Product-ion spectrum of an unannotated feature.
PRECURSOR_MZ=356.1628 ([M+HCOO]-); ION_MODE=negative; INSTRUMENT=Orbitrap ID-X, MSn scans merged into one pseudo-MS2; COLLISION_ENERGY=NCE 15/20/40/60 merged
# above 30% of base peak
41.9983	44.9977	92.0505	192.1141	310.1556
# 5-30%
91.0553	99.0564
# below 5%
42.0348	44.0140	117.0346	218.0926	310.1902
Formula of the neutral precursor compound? C18H21N3O2. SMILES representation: Cc1ccc(C(=O)NCCCNC(=O)Cc2ccccc2)cn1.
